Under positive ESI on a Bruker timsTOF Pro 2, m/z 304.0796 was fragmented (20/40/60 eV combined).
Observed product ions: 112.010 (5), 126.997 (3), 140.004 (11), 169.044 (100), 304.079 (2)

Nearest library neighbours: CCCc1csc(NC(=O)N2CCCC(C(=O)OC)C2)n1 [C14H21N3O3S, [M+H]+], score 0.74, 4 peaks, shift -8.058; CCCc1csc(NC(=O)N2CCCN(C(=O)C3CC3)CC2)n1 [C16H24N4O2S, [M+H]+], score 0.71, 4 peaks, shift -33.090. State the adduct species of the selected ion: [M+H]+. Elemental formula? C11H17N3O3S2. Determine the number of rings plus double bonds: 5. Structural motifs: sulfone, urea, thiazole. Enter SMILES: CCCc1cnc(NC(=O)N2CCS(=O)(=O)CC2)s1.
